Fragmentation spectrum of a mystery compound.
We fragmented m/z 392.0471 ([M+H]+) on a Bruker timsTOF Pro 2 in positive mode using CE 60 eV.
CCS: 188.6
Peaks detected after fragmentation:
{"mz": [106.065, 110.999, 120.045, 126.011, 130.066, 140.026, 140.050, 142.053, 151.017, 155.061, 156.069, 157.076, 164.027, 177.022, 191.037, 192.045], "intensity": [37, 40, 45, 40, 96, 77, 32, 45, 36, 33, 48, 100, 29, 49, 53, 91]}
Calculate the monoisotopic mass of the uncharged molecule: 391.0394. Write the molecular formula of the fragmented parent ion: C17H15ClN3O4S+. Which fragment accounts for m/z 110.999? C6H4Cl+. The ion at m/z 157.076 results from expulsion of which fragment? C7H6ClNO4S. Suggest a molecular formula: C17H14ClN3O4S. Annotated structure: Cc1c(S(=O)(=O)Nc2ccc(C(=O)O)cc2)cnn1-c1ccccc1Cl. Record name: 4-[1-(2-chlorophenyl)-5-methyl-1H-pyrazole-4-sulfonamido]benzoic acid.
